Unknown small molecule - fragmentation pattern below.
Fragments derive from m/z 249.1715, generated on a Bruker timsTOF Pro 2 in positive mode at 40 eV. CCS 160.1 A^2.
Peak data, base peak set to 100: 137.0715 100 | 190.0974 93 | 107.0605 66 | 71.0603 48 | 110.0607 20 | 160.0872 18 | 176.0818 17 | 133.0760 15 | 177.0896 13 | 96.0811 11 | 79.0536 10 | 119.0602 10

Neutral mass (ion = [M+H]+): 249.1715 - 1.0073 = 248.1642 Da.
Even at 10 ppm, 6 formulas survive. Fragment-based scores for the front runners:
C13H20N4O +2.1 ppm, 100%
C10H21FN4O2 -2.5 ppm, 43%
C13H28S2 +4.0 ppm, 0%
C11H25N2O2P -4.6 ppm, 14%
C12H25ClN2O -5.3 ppm, 11%
Fragment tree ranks C13H20N4O first (+2.1 ppm, RDBE 6).
Subformula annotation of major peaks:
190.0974 C10H12N3O+, loss of C3H9N
177.0896 C9H11N3O+, loss of C4H10N
176.0818 C9H10N3O+, loss of C4H11N
160.0872 C9H10N3+, loss of C4H11NO
137.0715 C7H9N2O+, loss of C6H12N2
133.0760 C8H9N2+, loss of C5H12N2O
107.0605 C6H7N2+, loss of C7H14N2O
96.0811 C6H10N+, loss of C7H11N3O
79.0536 C6H7+, loss of C7H14N4O
Substructures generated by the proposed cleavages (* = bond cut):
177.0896 *CN(C*)Cc1n[nH]c2c1COCC2
176.0818 *CN(C*)Cc1n[nH]c2c1COCC2
137.0715 *Cc1n[nH]c2c1COCC2
Best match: NC12CCC1CN(Cc1n[nH]c3c1COCC3)C2 [C13H20N4O]
